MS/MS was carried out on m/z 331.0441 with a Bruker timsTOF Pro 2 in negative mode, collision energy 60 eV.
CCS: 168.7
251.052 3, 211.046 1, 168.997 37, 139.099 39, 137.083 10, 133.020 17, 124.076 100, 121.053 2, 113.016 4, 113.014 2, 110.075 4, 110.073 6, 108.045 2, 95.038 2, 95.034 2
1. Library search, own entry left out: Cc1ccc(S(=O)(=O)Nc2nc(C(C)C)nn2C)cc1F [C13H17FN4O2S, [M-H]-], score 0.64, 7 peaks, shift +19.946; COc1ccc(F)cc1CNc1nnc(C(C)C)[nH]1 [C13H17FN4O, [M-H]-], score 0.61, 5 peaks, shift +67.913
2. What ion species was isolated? [M-H]-
3. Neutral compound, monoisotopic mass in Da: 332.0510
4. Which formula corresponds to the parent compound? C12H14ClFN4O2S
5. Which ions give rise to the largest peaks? 139.099 C6H11N4-, 137.083 C6H9N4-, 113.016 C6H6Cl-, 110.073 C5H8N3-
6. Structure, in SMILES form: CC(C)c1nc(NS(=O)(=O)c2cc(F)ccc2Cl)n(C)n1
7. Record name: 2-chloro-5-fluoro-N-[1-methyl-3-(propan-2-yl)-1H-1,2,4-triazol-5-yl]benzene-1-sulfonamide
